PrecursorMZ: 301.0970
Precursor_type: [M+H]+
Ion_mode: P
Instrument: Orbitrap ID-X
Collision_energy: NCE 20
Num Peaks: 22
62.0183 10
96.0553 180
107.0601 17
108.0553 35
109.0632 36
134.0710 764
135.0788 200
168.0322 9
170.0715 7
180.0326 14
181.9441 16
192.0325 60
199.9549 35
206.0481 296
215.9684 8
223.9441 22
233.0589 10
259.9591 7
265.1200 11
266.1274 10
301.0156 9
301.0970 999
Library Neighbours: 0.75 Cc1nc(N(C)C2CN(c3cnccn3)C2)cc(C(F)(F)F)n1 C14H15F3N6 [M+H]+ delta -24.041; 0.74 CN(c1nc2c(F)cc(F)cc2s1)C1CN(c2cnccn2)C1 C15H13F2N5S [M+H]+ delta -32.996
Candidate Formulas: C11H14ClFN6O (-1.5 ppm), C14H13ClN6 (+2.3 ppm), C9H18F2N4OS2 (+2.4 ppm), C9H18FN2O6P (+3.6 ppm), C7H15F2N6O3P (-4.7 ppm); 26 CHNOPSFCl formulas within 5 ppm
Formula: C14H13ClN6
Fragments: 206.0481 C10H9ClN3+, 192.0325 C9H7ClN3+, 135.0788 C7H9N3+, 134.0710 C7H8N3+, 109.0632 C5H7N3+, 108.0553 C5H6N3+, 96.0553 C4H6N3+
Smiles: CN(c1ncc(C#N)cc1Cl)C1CN(c2cnccn2)C1
